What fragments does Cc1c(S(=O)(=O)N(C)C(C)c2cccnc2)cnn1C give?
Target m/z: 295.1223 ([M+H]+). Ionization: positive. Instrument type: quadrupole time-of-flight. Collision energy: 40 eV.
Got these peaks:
peak  mz  norm. int.  assignment
1  80.0497  79  C5H6N+
2  94.0653  48  C6H8N+
3  106.0654  234  C7H8N+
4  107.0728  127  C7H9N+
5  108.0809  116  C7H10N+
6  121.0764  999  C7H9N2+
7  135.0921  48  C8H11N2+
8  159.0227  66
Collision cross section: 168.4
